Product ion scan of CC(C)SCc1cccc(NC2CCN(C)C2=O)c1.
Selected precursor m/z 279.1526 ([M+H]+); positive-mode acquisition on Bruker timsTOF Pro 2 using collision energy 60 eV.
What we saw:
Tall (over 30%):
91.0538 [C7H7+] 91.0571 [C4H11S+] 106.0644 [C7H8N+] 117.0574 [C8H7N+] 143.0736 [C10H9N+] 144.0801 [C10H10N+]
Medium (5 to 30%):
105.0704 118.0635 [C8H8N+] 118.0671 130.0642 [C9H8N+] 131.0736 [C9H9N+]
